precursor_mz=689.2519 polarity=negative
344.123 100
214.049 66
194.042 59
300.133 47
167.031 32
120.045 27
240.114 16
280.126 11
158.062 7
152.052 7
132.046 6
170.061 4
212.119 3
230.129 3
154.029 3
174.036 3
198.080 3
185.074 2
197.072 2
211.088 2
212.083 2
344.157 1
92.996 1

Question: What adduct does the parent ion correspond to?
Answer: [2M-H]-
Question: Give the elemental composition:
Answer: C15H18F3N3O3
Question: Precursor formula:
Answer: C30H35F6N6O6-
Question: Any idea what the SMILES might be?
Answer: O=C(O)c1ccc(C(=O)NCC(N2CCNCC2)C(F)(F)F)cc1
Question: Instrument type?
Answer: Bruker timsTOF Pro 2
Question: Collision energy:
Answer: 60 eV
Question: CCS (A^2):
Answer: 250.5
